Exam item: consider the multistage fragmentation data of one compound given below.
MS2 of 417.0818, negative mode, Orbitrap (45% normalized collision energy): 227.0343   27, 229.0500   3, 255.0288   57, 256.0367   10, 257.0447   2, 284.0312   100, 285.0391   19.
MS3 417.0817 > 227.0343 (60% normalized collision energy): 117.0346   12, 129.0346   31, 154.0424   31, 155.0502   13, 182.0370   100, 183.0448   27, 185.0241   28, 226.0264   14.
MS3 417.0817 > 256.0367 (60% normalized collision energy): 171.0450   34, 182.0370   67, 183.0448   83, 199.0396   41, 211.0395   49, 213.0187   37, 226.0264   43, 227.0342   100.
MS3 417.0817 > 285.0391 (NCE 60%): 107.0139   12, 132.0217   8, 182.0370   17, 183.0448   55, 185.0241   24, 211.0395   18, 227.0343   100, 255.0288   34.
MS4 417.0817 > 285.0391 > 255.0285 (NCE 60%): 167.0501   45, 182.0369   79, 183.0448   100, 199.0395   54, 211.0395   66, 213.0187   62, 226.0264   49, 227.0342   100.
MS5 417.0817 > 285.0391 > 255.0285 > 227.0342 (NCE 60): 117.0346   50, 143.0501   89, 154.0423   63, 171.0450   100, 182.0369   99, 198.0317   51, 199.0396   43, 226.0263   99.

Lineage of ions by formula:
C20H17O10- -(C6H9O5)-> C14H8O5-
C20H17O10- -(C5H8O4)-> C15H9O6- -(CH2O)-> C14H7O5- -(CO)-> C13H7O4-
Q: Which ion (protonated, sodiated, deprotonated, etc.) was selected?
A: [M-H]-
Q: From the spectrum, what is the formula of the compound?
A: C20H18O10
Q: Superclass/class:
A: Phenylpropanoids and polyketides > Flavonoids > Flavonoid glycosides
Q: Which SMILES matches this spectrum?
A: O=c1c(OC2OCC(O)C(O)C2O)c(-c2ccc(O)cc2)oc2cc(O)cc(O)c12
Q: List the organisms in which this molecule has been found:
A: Rosa gallica, Rosa chinensis
